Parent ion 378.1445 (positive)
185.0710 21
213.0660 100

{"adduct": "[M+H]+", "neutral_mass": "377.1376", "formula": "C21H19N3O4", "smiles": "c1ccccc1CC(NC(=O)Cn1nc(-c2ccccc2)ccc1=O)C(=O)O", "instrument": "Orbitrap ID-X", "collision_energy": "NCE 20"}
